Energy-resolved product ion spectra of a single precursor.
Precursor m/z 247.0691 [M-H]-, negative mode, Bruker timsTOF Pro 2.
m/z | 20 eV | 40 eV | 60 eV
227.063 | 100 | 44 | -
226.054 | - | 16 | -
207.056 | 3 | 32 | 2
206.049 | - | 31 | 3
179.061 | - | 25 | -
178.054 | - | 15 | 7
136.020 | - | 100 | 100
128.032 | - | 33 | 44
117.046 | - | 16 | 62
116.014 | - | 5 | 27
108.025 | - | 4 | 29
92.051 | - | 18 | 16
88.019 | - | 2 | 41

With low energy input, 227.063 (C13H8FN2O-) is the prominent product ion; with high energy input, 136.020 (C7H3FNO-) is.
1. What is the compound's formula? C13H10F2N2O
2. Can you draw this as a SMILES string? Cc1ncccc1C(=O)Nc1cccc(F)c1F
